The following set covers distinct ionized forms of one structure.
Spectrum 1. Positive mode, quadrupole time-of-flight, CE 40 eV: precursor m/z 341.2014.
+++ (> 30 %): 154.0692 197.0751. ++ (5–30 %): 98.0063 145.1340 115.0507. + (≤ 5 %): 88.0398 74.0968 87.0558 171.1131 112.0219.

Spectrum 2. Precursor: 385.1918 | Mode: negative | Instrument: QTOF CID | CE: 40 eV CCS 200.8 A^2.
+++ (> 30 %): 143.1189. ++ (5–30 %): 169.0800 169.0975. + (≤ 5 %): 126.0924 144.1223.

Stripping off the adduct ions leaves 340.1941 from 341.2014 as [M+H]+; 340.1936 from 385.1918 as [M+HCOO]-.
Empirical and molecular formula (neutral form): C16H28N4O2S
Main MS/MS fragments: from the [M+H]+ precursor, 197.0751 C9H13N2OS+; 154.0692 C8H12NS+; 145.1340 C7H17N2O+; 115.0507 C4H7N2O2+; 98.0063 C4H4NS+
Write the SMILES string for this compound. N(C(=O)C(C)NC(=O)NCc1csc(C(C)(C)C)n1)C(C)CC
